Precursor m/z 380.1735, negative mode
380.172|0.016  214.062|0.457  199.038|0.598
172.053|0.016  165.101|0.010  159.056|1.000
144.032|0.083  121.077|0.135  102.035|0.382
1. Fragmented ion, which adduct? [M-H]-
2. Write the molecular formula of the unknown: C20H23N5O3
3. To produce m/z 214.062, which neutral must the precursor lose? C9H14N2O
4. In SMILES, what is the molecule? c12ccccc1c(=O)n(C)c(CNC(=O)c1c3c(nn1C)C(C)OC(C)C3)n2
5. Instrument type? Bruker timsTOF Pro 2
6. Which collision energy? 40 eV
7. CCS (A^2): 197.6
